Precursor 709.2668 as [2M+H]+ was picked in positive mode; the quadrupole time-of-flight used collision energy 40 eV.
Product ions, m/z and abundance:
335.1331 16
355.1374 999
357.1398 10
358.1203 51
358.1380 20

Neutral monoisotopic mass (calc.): 354.1304
Formula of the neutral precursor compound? C16H17F3N4O2
